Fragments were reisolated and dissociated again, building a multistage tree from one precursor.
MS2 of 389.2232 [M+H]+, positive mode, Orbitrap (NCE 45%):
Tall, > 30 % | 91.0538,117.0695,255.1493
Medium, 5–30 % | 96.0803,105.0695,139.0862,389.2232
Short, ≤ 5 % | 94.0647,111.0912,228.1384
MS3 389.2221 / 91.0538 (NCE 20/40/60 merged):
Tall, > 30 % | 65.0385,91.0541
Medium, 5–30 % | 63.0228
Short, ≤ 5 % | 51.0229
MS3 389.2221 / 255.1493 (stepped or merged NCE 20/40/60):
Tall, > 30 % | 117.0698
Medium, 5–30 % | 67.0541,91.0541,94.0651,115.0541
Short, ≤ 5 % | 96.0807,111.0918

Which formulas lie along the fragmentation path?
C25H29N2O2+, minus C18H22N2O2 gives C7H7+
C25H29N2O2+, minus C9H10O gives C16H19N2O+
formula: C25H28N2O2
smiles: c1ccc(CC2COC(C3(C4=NC(Cc5ccccc5)CO4)CCCC3)=N2)cc1
